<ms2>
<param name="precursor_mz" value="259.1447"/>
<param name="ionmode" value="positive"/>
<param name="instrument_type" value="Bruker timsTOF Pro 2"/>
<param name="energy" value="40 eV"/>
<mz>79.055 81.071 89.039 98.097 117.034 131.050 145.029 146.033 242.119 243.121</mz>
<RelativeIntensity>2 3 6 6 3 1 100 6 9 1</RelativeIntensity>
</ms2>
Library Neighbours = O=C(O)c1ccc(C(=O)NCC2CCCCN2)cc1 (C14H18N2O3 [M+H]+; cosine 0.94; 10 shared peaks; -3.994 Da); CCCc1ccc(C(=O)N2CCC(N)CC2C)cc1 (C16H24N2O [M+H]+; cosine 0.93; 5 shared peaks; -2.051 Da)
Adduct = [M+H]+
Neutral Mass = 258.1368
Candidate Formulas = C15H18N2O2 (+2.3 ppm), C12H22ClF3 (+4.7 ppm), C14H23ClO2 (-4.8 ppm), C10H19ClN6 (+5.6 ppm); 13 CHNOPSFCl formulas within 10 ppm
Formula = C15H18N2O2
Precursor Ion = C15H19N2O2+
Fragments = 242.119 C15H16NO2+, 145.029 C9H5O2+, 89.039 C7H5+
Smiles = NCC1CCCCN1C(=O)c1coc2ccccc12
